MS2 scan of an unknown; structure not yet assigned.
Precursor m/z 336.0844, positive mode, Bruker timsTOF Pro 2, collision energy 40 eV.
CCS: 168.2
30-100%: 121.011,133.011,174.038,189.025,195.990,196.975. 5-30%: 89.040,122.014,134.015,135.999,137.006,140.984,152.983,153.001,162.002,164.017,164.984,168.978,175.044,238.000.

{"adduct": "[M+H]+", "formula": "C15H17N3O2S2", "groups": "nitrile; sulfonamide; benzene ring; thiazole", "smiles": "Cc1nc(S(=O)(=O)N(C)C(C)CC#N)c(-c2ccccc2)s1"}
